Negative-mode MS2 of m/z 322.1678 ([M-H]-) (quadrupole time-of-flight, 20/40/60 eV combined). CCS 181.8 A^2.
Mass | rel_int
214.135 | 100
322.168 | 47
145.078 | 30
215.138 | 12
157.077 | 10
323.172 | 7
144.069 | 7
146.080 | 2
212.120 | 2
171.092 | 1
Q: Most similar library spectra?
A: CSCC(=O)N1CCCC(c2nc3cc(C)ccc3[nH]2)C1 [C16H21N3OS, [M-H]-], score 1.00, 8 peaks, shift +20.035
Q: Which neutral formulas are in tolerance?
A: C18H21N5O (+1.4 ppm), C15H22FN5O2 (-2.1 ppm), C10H25N7O3S (+3.5 ppm), C11H26N5O4P (+8.8 ppm); 23 CHNOPSFCl formulas within 10 ppm
Q: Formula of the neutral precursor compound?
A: C18H21N5O
Q: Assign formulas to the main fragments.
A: 214.135 C13H16N3-, 157.077 C10H9N2-, 145.078 C9H9N2-, 144.069 C9H8N2-
Q: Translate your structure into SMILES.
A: Cc1ccc2[nH]c(C3CCCN(C(=O)c4cn[nH]c4C)C3)nc2c1
